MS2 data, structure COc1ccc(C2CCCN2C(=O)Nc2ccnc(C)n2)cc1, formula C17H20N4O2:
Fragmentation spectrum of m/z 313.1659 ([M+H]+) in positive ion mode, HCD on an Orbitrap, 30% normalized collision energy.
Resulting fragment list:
110.0710:100.0 = C5H8N3+|135.0437:19.3|136.0504:15.3 = C6H6N3O+|150.0545:7.8|161.0958:78.9 = C11H13O+|178.1224:8.4 = C11H16NO+|204.1017:40.9 = C12H14NO2+
